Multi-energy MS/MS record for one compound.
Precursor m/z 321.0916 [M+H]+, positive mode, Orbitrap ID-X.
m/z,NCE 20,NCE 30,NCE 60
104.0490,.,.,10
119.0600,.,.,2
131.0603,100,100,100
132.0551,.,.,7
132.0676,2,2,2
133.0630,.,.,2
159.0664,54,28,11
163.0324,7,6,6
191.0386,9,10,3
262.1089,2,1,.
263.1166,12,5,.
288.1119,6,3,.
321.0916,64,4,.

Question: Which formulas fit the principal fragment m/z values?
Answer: 159.0664 C8H7N4+; 131.0603 C8H7N2+
Question: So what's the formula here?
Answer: C16H12N6S
Question: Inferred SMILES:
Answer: c1ccc2[nH]c(CSc3n[nH]c4nc5ccccc5n34)nc2c1
Question: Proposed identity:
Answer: 3-[(1H-benzimidazol-2-ylmethyl)sulfanyl]-9H-[1,2,4]triazolo[4,3-a]benzimidazole
